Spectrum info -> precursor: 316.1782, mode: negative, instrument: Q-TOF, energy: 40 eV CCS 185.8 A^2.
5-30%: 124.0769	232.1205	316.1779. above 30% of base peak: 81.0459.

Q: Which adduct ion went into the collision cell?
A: [M-H]-
Q: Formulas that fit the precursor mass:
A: C16H23N5O2 (+1.0 ppm), C13H27ClF3N3 (+2.9 ppm), C11H24ClN9 (+3.6 ppm), C15H27NO6 (+5.2 ppm); 15 CHNOPSFCl formulas within 10 ppm
Q: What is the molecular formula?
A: C16H23N5O2
Q: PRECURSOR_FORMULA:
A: C16H22N5O2-
Q: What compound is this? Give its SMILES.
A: n1(C2CCOCC2)nc(C)cc1C(=O)Nc1cc(CC)nn1C
